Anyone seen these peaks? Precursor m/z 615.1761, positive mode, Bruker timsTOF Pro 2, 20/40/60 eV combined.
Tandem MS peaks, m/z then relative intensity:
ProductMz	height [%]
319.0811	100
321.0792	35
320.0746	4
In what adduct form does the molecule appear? [2M+Na]+. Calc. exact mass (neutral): 296.0928. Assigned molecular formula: C14H17ClN2O3.
